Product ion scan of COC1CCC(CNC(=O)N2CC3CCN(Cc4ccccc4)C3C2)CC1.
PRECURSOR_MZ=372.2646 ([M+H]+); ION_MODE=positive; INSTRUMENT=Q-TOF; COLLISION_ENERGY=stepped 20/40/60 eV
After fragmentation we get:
strong (>30%): 91.055 229.134 372.266
medium (5-30%): 203.155
weak (<5%): 82.066 96.081 111.092 186.128
